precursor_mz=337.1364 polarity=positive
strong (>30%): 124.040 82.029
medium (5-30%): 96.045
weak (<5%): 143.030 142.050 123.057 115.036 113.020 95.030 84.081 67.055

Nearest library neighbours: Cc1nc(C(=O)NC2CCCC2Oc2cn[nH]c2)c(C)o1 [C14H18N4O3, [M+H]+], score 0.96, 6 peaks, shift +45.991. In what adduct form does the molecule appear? [M+H]+. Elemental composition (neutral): C17H18F2N2O3. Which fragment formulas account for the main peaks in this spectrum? 143.030 C7H5F2O+; 124.040 C6H6NO2+; 96.045 C5H6NO+; 82.029 C4H4NO+. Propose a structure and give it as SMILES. Cc1nc(C(=O)NC2CCCC2Oc2cc(F)cc(F)c2)c(C)o1. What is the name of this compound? N-[(1S,2R)-2-(3,5-difluorophenoxy)cyclopentyl]-2,5-dimethyl-1,3-oxazole-4-carboxamide. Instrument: Bruker timsTOF Pro 2. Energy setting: 60 eV. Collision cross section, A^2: 179.1.
